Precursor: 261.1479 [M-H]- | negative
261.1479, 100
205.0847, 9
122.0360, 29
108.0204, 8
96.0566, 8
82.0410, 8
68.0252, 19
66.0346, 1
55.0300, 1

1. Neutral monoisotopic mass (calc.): 262.1542
2. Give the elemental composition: C12H18N6O
3. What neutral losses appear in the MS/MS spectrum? C4H8 (butene) to 205.0847
4. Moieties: amide, pyrazole
5. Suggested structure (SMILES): Cc1cc(NC(=O)Cn2cncn2)n(C(C)(C)C)n1
6. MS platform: Orbitrap ID-X
7. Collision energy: stepped or merged NCE 20/45/60
